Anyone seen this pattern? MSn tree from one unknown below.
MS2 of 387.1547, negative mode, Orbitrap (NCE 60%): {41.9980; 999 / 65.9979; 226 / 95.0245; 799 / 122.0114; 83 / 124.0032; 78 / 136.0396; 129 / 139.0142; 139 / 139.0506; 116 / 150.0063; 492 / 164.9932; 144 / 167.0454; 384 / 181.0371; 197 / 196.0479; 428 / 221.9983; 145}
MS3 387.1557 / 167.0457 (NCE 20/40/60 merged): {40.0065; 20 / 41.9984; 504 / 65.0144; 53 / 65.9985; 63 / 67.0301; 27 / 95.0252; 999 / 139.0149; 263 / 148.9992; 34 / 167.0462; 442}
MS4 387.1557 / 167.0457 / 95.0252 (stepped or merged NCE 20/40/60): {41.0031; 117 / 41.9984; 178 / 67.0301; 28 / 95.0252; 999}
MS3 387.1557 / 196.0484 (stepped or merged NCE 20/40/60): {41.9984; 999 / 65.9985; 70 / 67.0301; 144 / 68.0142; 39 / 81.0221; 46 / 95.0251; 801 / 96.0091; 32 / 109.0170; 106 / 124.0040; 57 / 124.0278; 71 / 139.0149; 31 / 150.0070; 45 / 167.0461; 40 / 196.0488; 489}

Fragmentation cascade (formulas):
C20H23N2O6-, minus C13H16O3 gives C7H7N2O3-
C20H23N2O6-, minus C12H15O2 gives C8H8N2O4-
Which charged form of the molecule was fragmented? [M-H]-
Elemental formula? C20H24N2O6
What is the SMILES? CCOC(=O)c1c(OCc2ccccc2)c(=O)ccn1NC(=O)OC(C)(C)C
